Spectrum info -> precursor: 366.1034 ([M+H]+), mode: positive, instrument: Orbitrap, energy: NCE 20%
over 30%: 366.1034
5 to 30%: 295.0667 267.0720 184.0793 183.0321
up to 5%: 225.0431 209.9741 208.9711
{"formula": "C17H20ClN3O2S", "fragments": "184.0793 C9H14NOS+; 183.0321 C8H8ClN2O+", "groups": "amide; pyridine; morpholine; thiazole; aryl chloride", "smiles": "CC(C)(C)c1csc(C2CN(C(=O)c3ccncc3Cl)CCO2)n1"}
